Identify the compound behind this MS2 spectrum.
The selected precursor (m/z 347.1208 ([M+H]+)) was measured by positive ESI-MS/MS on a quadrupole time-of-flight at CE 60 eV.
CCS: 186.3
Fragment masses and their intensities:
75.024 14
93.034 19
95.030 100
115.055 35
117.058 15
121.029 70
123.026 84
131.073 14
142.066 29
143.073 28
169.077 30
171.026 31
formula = C18H16F2N2O3
smiles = O=C1CCCc2cc(NC(=O)c3ccccc3OC(F)F)ccc2N1
name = 2-(difluoromethoxy)-N-(2-oxo-2,3,4,5-tetrahydro-1H-1-benzazepin-7-yl)benzamide
